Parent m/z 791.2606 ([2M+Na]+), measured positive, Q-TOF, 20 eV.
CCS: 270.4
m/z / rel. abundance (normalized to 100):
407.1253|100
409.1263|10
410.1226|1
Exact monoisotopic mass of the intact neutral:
384.1355
What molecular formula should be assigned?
C17H24N2O6S
Calculated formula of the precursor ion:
C34H48N4NaO12S2+
